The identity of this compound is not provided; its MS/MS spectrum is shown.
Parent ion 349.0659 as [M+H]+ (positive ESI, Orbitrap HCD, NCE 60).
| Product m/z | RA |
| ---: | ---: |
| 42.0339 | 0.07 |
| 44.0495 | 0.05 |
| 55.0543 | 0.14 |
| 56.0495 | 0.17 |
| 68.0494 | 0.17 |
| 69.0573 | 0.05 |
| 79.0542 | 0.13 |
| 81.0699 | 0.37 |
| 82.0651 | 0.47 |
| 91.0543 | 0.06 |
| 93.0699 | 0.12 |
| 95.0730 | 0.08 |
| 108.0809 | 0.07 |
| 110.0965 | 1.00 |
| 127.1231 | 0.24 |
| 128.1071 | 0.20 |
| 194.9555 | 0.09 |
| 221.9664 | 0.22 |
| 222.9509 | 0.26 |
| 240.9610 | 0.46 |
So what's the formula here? C15H17BrN4O
What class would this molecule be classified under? Benzene and substituted derivatives / Benzoic acids and derivatives
Contained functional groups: amide, tertiary amine, benzene ring, piperidine, imidazole, aryl bromide
In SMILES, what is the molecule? c1c(Br)cc(C(=O)NC2CN3CCC2CC3)c2nc[nH]c12
